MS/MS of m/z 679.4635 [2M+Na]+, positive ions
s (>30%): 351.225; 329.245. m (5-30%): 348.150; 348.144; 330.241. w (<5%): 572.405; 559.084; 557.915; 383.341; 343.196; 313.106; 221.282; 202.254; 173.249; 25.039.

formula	C17H32N2O4
fragments	351.225 C17H32N2NaO4+
instrument	Bruker timsTOF Pro 2
collision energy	20 eV
ccs	249.0
